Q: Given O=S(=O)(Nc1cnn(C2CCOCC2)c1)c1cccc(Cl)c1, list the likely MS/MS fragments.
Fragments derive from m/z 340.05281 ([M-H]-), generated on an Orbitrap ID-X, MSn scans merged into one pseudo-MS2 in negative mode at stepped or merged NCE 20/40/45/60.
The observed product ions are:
(63.96233;4) = O2S-
(111.00078;19) = C6H4Cl-
(126.99561;4)
(174.96242;100) = C6H4ClO2S-
(191.02541;24)
(254.98717;16)
(255.99509;47) = C9H7ClN3O2S-
(340.05228;48) = C14H15ClN3O3S-
